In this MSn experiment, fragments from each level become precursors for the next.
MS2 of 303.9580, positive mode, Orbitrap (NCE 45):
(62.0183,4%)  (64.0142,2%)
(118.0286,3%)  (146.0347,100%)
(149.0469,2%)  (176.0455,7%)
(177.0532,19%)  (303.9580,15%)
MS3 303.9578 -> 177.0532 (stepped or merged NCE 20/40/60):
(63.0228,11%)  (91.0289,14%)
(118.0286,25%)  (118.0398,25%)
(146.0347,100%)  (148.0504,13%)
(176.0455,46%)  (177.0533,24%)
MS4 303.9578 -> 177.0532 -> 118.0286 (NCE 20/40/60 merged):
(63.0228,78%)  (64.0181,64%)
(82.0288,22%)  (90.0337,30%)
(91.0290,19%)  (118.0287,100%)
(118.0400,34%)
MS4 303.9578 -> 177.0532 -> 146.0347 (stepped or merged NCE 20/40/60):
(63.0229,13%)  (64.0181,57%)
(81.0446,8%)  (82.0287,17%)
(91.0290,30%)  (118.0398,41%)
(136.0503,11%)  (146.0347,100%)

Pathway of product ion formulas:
C8H7IN3O2+ -(I)-> C8H7N3O2+ -(CH3O)-> C7H4N3O+
{"adduct": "[M+H]+", "formula": "C8H6IN3O2", "smiles": "COC(=O)c1cnc2n[nH]c(I)c2c1", "name": "METHYL 3-IODO-1H-PYRAZOLO[3,4-B]PYRIDINE-5-CARBOXYLATE"}
